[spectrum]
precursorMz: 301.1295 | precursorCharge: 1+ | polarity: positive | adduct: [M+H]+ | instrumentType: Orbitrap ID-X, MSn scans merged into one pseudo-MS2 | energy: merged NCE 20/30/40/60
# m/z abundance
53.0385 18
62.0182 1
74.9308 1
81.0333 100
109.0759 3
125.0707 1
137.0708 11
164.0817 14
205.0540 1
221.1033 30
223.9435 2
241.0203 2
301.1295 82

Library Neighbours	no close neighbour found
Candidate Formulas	C15H16N4O3 (-0.1 ppm), C7H18ClFN8O2 (-1.0 ppm), C9H17N8O2P (+3.4 ppm), C12H17FN4O4 (-3.9 ppm); 18 CHNOPSFCl formulas within 5 ppm
Formula	C15H16N4O3
Fragments	221.1033 C10H13N4O2+; 164.0817 C8H10N3O+; 81.0333 C5H5O+; 53.0385 C4H5+
Smiles	Cc1cnc2c(c1NCc1ccco1)c(=O)n(C)c(=O)n2C
